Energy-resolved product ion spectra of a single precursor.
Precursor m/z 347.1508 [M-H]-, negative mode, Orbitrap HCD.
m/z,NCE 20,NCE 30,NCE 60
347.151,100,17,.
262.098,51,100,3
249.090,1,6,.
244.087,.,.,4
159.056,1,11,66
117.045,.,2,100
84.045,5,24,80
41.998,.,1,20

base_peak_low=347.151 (C20H19N4O2-); base_peak_high=117.045 (C7H5N2-)
FORMULA: C20H20N4O2
SMILES: O=C(NC(CN1CCCC1=O)c1ccccc1)c1cccc2cn[nH]c12
